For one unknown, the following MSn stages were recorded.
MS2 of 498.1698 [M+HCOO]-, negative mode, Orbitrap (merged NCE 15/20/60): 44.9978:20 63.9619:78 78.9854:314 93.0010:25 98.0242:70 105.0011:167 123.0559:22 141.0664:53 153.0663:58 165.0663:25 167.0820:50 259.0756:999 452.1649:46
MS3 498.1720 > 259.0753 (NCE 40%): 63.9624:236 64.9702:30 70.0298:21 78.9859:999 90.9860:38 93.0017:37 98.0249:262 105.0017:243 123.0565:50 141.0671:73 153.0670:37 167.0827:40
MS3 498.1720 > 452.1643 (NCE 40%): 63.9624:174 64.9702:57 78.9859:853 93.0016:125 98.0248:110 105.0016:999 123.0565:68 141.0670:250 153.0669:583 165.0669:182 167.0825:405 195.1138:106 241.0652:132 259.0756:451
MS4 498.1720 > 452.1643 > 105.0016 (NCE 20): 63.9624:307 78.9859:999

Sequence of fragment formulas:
C25H28N3O6S- -(C15H13NO2)-> C10H15N2O4S-
C25H28N3O6S- -(CH2O2)-> C24H26N3O4S- -(C21H21N3O2)-> C3H5O2S-
Formula: C24H27N3O4S
Smiles: O=C(NCCN1CCS(=O)(=O)CC1)C1CC(=O)N(c2ccc3c(c2)Cc2ccccc2-3)C1
